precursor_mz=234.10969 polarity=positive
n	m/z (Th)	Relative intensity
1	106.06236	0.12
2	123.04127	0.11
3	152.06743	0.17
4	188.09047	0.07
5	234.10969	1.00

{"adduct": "[M+Na]+", "candidate_formulas": "C9H19F2NS (-0.7 ppm), C11H17NO3 (-1.8 ppm), C6H18ClN5O (+2.3 ppm), C5H18N5O2P (+3.1 ppm)", "formula": "C11H17NO3", "fragments": "152.06743 C6H11NNaO2+, 123.04127 C5H8NaO2+, 106.06236 C5H9NNa+", "smiles": "CC1CC1C(=O)N1CCCCC1C(=O)O", "instrument": "Orbitrap ID-X", "collision_energy": "20% (normalized)"}
